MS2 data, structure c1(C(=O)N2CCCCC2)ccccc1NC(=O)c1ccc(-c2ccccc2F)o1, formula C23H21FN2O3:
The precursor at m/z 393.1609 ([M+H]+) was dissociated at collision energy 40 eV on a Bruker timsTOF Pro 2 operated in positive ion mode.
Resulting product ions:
strong (>30%): 86.0966 146.0244 308.0727
medium (5-30%): 189.0355
weak (<5%): 90.0342
